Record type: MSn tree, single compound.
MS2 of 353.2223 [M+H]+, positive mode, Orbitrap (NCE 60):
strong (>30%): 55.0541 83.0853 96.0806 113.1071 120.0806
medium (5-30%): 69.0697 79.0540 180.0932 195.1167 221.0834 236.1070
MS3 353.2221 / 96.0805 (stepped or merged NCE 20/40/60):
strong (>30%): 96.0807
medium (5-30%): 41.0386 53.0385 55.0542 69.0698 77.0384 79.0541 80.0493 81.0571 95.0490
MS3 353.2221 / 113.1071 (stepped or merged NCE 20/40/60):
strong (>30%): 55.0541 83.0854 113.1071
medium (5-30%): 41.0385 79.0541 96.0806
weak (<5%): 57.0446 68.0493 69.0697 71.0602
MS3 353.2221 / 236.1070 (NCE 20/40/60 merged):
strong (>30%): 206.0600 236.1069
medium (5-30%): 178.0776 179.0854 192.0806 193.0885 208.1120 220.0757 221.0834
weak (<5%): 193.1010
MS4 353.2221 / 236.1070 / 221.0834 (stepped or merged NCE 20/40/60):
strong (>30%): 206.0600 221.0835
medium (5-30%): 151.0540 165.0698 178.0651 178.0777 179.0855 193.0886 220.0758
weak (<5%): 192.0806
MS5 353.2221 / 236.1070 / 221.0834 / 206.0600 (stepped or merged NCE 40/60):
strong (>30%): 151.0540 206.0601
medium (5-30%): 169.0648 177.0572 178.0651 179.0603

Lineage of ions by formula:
C22H29N2O2+, minus C16H19NO2 gives C6H10N+
C22H29N2O2+, minus C16H16O2 gives C6H13N2+
C22H29N2O2+, minus C6H15NO gives C16H14NO+, minus CH3 gives C15H11NO+, minus CH3 gives C14H8NO+
1. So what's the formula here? C22H28N2O2
2. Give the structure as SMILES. Cc1ccc(C(O)(C(=O)NNC2CCCCC2)c2ccc(C)cc2)cc1
